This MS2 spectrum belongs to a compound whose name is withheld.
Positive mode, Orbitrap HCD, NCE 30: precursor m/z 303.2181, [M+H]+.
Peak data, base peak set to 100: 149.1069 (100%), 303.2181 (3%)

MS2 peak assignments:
149.1069 C9H13N2+
Identify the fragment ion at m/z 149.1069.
C9H13N2+
What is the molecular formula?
C17H26N4O
Q: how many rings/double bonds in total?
7
Substructures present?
amide; tertiary amine; piperazine; pyrazole
Identify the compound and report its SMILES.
Cn1nc2c(c1CN1CCN(C(=O)C3CC3)CC1)CCCC2
Give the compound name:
3-[(4-cyclopropanecarbonylpiperazin-1-yl)methyl]-2-methyl-4,5,6,7-tetrahydro-2H-indazole
